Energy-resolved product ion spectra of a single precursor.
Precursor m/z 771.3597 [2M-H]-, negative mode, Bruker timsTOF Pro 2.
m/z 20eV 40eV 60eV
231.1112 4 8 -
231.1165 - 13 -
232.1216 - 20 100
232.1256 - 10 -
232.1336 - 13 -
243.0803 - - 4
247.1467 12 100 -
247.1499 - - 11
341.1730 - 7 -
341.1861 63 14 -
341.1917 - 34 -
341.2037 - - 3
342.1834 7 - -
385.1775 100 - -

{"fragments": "385.1775 C21H25N2O5-, 341.1861 C20H25N2O3-, 247.1467 C14H19N2O2-, 232.1336 C14H18NO2-", "formula": "C21H26N2O5", "smiles": "COc1ccc(NC(=O)C2(C(=O)O)CC=CC2)cc1NC(=O)C1CCCCC1"}
